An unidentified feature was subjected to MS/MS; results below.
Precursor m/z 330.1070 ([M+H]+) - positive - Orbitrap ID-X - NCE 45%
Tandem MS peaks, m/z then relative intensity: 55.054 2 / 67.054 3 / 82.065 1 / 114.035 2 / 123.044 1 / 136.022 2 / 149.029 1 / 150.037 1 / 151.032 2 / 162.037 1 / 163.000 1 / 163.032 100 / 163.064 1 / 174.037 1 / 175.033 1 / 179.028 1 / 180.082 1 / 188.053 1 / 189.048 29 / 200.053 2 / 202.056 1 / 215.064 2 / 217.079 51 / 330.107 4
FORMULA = C17H16FN3OS
SMILES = c1cccc2sc(N3CCC(COc4ccc(F)cn4)C3)nc12
